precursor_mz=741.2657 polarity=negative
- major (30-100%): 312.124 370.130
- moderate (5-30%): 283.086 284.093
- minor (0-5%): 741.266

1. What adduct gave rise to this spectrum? [2M-H]-
2. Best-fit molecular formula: C20H21NO6
3. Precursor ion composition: C40H41N2O12-
4. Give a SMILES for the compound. CCOc1cc(C(=O)NC2COc3ccccc3C2)ccc1OCC(=O)O
5. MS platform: Bruker timsTOF Pro 2
6. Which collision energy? 20/40/60 eV combined
7. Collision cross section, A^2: 264.3
